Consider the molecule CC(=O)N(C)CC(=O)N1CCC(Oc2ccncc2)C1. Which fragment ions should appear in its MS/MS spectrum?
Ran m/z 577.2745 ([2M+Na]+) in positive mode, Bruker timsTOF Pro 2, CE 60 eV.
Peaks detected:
abundant (> 30 %): m/z 300.1314 [C14H19N3NaO3+]
less abundant (5–30 %): m/z 136.0365 [C5H7NNaO2+], 188.1444
Collision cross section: 227.4
